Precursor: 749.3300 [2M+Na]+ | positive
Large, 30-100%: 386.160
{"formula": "C20H21N5O2", "fragments": "386.160 C20H21N5NaO2+", "rdbe": "13", "instrument": "Bruker timsTOF Pro 2", "collision_energy": "20 eV", "ccs": "265.3"}
